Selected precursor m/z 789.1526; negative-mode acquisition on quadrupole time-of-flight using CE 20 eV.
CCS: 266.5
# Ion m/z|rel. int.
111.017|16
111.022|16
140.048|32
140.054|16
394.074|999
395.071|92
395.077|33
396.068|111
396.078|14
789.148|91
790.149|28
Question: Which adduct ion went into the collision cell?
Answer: [2M-H]-
Question: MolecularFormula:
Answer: C16H15ClFN5O4
Question: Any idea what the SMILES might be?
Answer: O=C1NC(=O)C2(CN(C(=O)NC3CC(=O)N(c4ccc(Cl)c(F)c4)C3)C2)N1
Question: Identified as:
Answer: N-[1-(4-chloro-3-fluorophenyl)-5-oxopyrrolidin-3-yl]-6,8-dioxo-2,5,7-triazaspiro[3.4]octane-2-carboxamide
